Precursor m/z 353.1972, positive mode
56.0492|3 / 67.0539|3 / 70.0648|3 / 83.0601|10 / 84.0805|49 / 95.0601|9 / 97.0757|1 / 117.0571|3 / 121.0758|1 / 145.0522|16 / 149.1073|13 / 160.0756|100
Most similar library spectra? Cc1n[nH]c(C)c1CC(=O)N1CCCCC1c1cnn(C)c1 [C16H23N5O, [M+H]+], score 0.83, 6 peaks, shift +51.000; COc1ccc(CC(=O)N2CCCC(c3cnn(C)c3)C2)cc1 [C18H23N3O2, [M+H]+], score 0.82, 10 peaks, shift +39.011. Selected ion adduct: [M+H]+. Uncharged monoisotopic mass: 352.1899. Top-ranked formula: C20H24N4O2. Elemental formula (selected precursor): C20H25N4O2+. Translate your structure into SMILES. COc1ccc2[nH]cc(CC(=O)N3CCCCC3c3ccnn3C)c2c1. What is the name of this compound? 2-(5-methoxy-1H-indol-3-yl)-1-[2-(1-methyl-1H-pyrazol-5-yl)piperidin-1-yl]ethan-1-one. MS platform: Orbitrap ID-X. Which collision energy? NCE 60.
